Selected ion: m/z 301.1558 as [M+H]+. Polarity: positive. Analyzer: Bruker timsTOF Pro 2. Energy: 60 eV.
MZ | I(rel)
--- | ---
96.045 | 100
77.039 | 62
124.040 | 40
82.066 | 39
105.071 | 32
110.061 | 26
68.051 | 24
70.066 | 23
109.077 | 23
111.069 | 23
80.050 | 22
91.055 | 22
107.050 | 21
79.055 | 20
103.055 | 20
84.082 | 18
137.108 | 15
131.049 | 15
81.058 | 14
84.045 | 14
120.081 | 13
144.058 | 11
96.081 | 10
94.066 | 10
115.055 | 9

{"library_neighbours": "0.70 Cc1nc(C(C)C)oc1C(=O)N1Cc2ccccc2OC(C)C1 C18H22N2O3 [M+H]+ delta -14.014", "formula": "C17H20N2O3", "smiles": "Cc1nc(C)c(C(=O)N2CCCC2COc2ccccc2)o1", "name": "2,4-dimethyl-5-[(2S)-2-(phenoxymethyl)pyrrolidine-1-carbonyl]-1,3-oxazole"}
